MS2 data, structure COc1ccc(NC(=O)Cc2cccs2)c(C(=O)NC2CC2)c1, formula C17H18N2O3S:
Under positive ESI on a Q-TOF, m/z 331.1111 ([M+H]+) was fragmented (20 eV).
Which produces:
**tall** 259.017
**medium** 138.996 139.007 [C6H5NOS+]
Collision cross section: 250.9
